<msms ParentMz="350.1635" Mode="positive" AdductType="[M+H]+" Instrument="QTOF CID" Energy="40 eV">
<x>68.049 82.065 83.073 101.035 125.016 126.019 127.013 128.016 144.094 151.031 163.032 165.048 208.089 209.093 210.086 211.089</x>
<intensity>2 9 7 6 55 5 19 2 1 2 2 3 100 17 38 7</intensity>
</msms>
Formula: C18H24ClN3O2
Smiles: C(C)(C)OCc1noc(CN2CCCCC2c2ccc(Cl)cc2)n1
